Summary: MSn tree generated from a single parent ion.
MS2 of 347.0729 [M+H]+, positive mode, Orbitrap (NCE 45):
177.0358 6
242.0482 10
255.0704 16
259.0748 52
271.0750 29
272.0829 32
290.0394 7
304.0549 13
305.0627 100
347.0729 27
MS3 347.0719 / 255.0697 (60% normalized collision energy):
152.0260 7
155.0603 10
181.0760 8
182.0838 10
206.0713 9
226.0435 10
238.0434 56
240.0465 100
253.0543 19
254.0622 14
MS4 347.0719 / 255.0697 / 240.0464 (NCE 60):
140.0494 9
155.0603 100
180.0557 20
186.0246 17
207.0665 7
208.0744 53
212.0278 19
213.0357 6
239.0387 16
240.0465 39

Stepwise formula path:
C16H16ClN4OS+, minus C3H5ClO gives C13H11N4S+, minus CH3 gives C12H8N4S+
- Formula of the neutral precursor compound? C16H15ClN4OS
- Proposed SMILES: CC(=O)CSc1nnc(C)c2c(C)n(-c3ccccc3Cl)nc12
